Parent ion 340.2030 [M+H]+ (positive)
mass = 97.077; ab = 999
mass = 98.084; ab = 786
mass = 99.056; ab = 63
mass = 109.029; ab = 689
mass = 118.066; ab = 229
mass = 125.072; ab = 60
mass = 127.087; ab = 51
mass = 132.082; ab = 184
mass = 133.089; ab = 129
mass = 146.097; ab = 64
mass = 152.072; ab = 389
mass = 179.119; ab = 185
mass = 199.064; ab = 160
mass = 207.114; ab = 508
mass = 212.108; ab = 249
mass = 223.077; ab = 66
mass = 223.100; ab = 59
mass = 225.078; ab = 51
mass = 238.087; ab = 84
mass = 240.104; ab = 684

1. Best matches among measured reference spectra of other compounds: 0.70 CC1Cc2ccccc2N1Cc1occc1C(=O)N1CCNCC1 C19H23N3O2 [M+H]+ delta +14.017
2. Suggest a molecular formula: C20H25N3O2
3. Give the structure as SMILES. CC1Cc2ccccc2N1Cc1ccoc1C(=O)N1CCCNCC1
4. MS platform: Bruker timsTOF Pro 2
5. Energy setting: 40 eV
6. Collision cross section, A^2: 179.2
